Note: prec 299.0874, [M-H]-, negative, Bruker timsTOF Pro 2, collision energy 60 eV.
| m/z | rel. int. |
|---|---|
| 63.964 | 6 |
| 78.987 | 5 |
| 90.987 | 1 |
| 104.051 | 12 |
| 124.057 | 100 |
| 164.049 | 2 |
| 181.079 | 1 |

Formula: C13H17FN2O3S
Smiles: Cc1ccc(NC(=O)CN2CCS(=O)(=O)CC2)cc1F
Name: 2-(1,1-dioxo-1lambda6-thiomorpholin-4-yl)-N-(3-fluoro-4-methylphenyl)acetamide
